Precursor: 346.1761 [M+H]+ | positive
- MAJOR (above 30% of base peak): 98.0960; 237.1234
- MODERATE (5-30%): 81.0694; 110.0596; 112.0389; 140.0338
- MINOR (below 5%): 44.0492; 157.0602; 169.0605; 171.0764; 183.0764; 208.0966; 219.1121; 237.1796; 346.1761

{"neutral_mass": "345.1689", "formula": "C18H23N3O4", "fragments": "237.1234 C12H17N2O3+, 140.0338 C6H6NO3+, 98.0960 C6H12N+", "smiles": "Cc1cc(OCC2CCCN(C(=O)CN3C(=O)CCC3=O)C2)ccn1", "instrument": "Orbitrap ID-X", "collision_energy": "NCE 30"}
